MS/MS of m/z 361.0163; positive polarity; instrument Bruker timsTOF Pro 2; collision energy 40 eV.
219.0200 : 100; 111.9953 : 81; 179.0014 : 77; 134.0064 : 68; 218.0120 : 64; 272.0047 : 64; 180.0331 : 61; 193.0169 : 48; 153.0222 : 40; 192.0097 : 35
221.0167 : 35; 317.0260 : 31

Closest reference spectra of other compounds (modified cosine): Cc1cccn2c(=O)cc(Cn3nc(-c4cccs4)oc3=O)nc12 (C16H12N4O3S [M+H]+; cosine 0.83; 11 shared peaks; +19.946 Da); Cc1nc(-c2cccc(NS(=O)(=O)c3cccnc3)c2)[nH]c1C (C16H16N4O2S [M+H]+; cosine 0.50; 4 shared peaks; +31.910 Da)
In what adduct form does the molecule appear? [M+H]+
Possible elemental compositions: C15H9ClN4O3S (+1.8 ppm), C12H6F6O6 (+6.0 ppm), C9H7F2N8O2PS (-7.8 ppm); 175 CHNOPSFCl formulas within 10 ppm
Molecular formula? C15H9ClN4O3S
Structure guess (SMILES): O=c1oc(-c2cccs2)nn1Cc1cc(=O)n2cc(Cl)ccc2n1
Identified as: 3-({7-chloro-4-oxo-4H-pyrido[1,2-a]pyrimidin-2-yl}methyl)-5-(thiophen-2-yl)-2,3-dihydro-1,3,4-oxadiazol-2-one
